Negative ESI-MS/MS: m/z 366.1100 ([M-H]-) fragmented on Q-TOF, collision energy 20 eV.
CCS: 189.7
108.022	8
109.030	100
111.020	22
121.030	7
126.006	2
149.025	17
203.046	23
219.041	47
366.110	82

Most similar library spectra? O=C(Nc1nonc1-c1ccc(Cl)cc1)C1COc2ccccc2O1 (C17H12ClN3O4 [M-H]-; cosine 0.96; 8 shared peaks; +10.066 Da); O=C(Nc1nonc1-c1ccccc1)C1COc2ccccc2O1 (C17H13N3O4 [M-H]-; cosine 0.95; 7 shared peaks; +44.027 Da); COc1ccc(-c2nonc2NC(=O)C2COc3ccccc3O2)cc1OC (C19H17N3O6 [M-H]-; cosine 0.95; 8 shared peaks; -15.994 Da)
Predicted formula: C19H17N3O5
Fragment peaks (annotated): 203.046 C10H7N2O3-, 149.025 C8H5O3-, 121.030 C7H5O2-, 109.030 C6H5O2-, 108.022 C4H2N3O-
m/z 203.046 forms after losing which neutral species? C9H9NO2
Identify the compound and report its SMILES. CCOc1ccc(-c2nonc2NC(=O)C2COc3ccccc3O2)cc1
